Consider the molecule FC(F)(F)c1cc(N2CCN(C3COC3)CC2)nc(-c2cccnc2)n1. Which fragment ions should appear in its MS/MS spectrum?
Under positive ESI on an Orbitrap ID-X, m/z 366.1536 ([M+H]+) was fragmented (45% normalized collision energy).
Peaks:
56.0495,4 C3H6N+;70.0651,8 C4H8N+;96.0807,3 C6H10N+;224.0431,6 C10H5F3N3+;267.0851,79 C12H10F3N4+;293.1009,100 C14H12F3N4+;336.1427,7 C16H17F3N5+;366.1530,5 C17H19F3N5O+
